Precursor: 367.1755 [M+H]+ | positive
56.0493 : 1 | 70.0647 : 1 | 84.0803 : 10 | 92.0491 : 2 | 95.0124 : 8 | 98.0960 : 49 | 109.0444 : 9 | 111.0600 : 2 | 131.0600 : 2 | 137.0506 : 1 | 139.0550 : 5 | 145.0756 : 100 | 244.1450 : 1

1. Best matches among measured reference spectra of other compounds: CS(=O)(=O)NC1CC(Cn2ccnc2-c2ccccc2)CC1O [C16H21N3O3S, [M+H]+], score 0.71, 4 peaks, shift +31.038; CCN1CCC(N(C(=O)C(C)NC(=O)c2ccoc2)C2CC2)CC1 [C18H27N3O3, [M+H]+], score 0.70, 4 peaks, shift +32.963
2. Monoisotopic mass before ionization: 366.1692
3. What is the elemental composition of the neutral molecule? C20H22N4O3
4. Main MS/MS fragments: 145.0756 C9H9N2+, 98.0960 C6H12N+, 95.0124 C5H3O2+, 84.0803 C5H10N+
5. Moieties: amide, benzene ring, piperidine, furan, imidazole
6. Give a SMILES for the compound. O=C(NCc1nc2ccccc2n1CC(=O)N1CCCCC1)c1ccco1
7. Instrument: Orbitrap ID-X
8. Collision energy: 60% (normalized)
